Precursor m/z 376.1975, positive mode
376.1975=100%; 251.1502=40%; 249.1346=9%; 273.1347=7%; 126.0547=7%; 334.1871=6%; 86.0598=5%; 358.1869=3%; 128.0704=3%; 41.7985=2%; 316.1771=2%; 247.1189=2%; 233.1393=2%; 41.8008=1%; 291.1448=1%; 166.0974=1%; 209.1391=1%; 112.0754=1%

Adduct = [M+H]+
Neutral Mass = 375.1907
Formula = C18H25N5O4
Precursor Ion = C18H26N5O4+
Fragments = 334.1871 C16H24N5O3+, 273.1347 C14H17N4O2+, 251.1502 C12H19N4O2+, 249.1346 C12H17N4O2+, 126.0547 C6H8NO2+
Rdbe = 9
Name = N-[2-(4-acetylpiperazin-1-yl)-6-methoxypyridin-3-yl]-2-oxopiperidine-4-carboxamide
Smiles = COc1ccc(NC(=O)C2CCNC(=O)C2)c(N2CCN(C(C)=O)CC2)n1
Instrument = Orbitrap ID-X
Collision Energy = NCE 20%
